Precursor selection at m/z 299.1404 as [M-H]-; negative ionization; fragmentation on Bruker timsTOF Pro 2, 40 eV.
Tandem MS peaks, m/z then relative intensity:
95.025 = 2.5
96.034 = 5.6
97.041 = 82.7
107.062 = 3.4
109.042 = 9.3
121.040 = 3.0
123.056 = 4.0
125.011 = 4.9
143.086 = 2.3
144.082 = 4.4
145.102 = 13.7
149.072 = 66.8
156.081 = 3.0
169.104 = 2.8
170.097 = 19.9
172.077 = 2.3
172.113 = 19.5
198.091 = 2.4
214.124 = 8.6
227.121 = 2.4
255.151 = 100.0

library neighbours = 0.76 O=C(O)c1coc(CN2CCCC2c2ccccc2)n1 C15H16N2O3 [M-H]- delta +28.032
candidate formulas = C17H20N2O3 (+0.9 ppm), C13H24F3O2P (+3.6 ppm), C15H25O4P (-4.6 ppm), C10H25FN4OS2 (+7.6 ppm), C15H19F3N2O (+9.1 ppm); 33 CHNOPSFCl formulas within 10 ppm
formula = C17H20N2O3
smiles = Cc1ccc(C)c(C2CCCN2Cc2nc(C(=O)O)co2)c1
